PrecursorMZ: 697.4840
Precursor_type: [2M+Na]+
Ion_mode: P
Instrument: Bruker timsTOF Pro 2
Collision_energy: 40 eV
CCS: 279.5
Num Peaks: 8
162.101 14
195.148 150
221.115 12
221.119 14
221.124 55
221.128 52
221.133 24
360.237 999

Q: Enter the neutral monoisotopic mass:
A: 337.2478
Q: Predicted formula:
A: C17H31N5O2
Q: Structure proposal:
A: CCCc1cc(NC(=O)NC(C)(C)C(=O)NCC(C)(C)C)n(C)n1
